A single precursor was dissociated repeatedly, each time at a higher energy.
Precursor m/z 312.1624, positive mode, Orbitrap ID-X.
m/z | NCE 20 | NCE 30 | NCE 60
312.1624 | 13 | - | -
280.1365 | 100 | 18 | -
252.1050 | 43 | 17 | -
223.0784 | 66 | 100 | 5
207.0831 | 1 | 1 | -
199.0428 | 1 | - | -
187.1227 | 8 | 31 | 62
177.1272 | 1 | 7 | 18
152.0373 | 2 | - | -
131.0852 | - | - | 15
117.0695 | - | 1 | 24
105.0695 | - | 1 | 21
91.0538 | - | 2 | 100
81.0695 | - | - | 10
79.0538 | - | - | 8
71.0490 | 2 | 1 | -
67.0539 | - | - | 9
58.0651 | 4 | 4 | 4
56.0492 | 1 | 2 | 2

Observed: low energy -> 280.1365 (C15H22NO2S+) base peak; high energy -> 91.0538 (C7H7+) base peak.
adduct	[M+H]+
formula	C16H25NO3S
smiles	c1cc(C2CCCCC2)ccc1S(=O)(=O)NCCCOC
name	4-cyclohexyl-N-(3-methoxypropyl)benzenesulfonamide
